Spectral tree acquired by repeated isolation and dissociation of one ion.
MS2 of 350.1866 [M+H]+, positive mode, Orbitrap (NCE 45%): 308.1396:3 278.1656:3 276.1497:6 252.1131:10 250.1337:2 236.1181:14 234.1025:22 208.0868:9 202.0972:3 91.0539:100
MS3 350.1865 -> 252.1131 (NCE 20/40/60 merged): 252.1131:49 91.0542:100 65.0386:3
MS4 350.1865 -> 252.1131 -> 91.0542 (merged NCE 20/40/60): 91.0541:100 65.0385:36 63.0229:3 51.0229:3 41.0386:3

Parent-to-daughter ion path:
C21H24N3O2+ -(C6H10O)-> C15H14N3O+ -(C8H7N3O)-> C7H7+
Formula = C21H23N3O2
Smiles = CCOC(=O)c1nc(N(Cc2ccccc2)C(C)C)c2ccccc2n1
